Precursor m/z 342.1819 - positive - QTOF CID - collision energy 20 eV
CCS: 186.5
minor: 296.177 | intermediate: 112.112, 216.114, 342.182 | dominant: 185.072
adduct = [M+H]+
neutral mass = 341.1739
formula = C19H23N3O3
name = 1-(N-methyl-3-methyl-1-phenyl-1H-pyrazole-4-amido)cyclohexane-1-carboxylic acid
smiles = Cc1nn(-c2ccccc2)cc1C(=O)N(C)C1(C(=O)O)CCCCC1
